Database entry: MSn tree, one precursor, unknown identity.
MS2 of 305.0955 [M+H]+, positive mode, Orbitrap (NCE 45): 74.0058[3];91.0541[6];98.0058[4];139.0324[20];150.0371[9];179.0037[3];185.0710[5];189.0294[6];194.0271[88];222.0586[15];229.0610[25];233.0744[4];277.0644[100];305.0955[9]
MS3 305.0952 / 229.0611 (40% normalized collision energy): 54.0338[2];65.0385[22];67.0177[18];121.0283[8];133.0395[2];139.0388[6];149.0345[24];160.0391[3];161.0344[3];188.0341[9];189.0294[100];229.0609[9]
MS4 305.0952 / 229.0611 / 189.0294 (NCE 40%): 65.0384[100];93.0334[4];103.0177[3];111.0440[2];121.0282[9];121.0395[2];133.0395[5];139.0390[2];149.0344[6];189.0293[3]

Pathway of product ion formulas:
C15H17N2O3S+, minus C3H8S gives C12H9N2O3+, minus C3H4 gives C9H5N2O3+
Question: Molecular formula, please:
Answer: C15H16N2O3S
Question: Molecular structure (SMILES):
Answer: CCOC(=O)c1ccc(Oc2cc(C)nc(SC)n2)cc1
